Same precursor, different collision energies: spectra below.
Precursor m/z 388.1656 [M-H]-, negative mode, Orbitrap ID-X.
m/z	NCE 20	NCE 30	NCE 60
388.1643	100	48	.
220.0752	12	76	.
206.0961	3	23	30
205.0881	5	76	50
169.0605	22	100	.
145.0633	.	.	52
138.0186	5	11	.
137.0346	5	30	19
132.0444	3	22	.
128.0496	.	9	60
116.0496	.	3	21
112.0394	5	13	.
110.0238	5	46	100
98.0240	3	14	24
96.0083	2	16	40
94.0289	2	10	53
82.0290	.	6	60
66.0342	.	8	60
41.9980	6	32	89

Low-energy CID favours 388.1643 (C23H22N3O3-), whereas high-energy CID favours 110.0238 (C5H4NO2-).
Fragment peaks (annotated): 206.0961 C15H12N-; 169.0605 C7H9N2O3-; 138.0186 C6H4NO3-; 137.0346 C6H5N2O2-; 128.0496 C9H6N-; 116.0496 C8H6N-; 112.0394 C5H6NO2-; 110.0238 C5H4NO2-
Provide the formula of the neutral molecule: C23H23N3O3
Annotated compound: N-[2-(1H-indol-3-yl)-2-phenylethyl]-3-(3-methoxy-1,2-oxazol-5-yl)propanamide
Propose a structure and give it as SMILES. COc1cc(CCC(=O)NCC(c2ccccc2)c2c[nH]c3ccccc23)on1
